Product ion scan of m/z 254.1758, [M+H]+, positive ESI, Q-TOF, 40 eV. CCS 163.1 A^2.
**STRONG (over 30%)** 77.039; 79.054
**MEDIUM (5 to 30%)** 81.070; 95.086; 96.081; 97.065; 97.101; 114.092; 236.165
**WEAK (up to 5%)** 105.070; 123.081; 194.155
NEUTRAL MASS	253.1678
PRECURSOR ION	C14H24NO3+
FRAGMENTS	95.086 C7H11+, 79.054 C6H7+, 77.039 C6H5+
FORMULA	C14H23NO3
RDBE	4
GROUPS	amide; alcohol
SMILES	O=C(CC1CCCCC1O)NC1CC2CCC1O2
